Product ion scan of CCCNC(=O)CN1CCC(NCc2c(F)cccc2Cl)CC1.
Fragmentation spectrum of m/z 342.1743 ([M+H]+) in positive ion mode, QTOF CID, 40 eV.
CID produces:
Mass = 96.081; 72.081; 129.103; 124.076; 183.150; 84.081; 212.064; 143.007; 98.097
intensity = 1.00; 0.19; 0.16; 0.11; 0.10; 0.09; 0.07; 0.05; 0.04
label = C6H10N+; C4H10N+; C6H13N2O+; C7H10NO+; C10H19N2O+; C5H10N+; C11H12ClFN+; C7H5ClF+; C6H12N+
